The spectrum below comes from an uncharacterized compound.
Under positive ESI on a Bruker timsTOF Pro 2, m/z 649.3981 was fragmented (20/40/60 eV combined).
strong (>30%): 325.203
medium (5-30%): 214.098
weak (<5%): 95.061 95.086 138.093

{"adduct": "[2M+H]+", "neutral_mass": "324.1950", "precursor_ion": "C38H49N8O2+", "formula": "C19H24N4O", "groups": "amide; aniline nitrogen; benzene ring; pyrrolidine; pyrazole", "smiles": "Cn1cc(CNc2ccc(C(=O)N3CC4CCCC4C3)cc2)cn1"}
